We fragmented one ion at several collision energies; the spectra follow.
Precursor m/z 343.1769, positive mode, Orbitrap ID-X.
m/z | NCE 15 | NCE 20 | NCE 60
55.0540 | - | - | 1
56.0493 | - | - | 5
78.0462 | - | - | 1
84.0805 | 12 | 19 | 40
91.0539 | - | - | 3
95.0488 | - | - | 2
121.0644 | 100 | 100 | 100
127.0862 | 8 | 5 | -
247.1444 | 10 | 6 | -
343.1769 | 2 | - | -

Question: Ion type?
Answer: [M+H]+
Question: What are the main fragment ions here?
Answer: 121.0644 C8H9O+; 84.0805 C5H10N+
Question: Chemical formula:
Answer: C18H22N4O3
Question: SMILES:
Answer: c1cncc(OC2CCCN(C(=O)NCc3ccc(OC)cc3)C2)n1
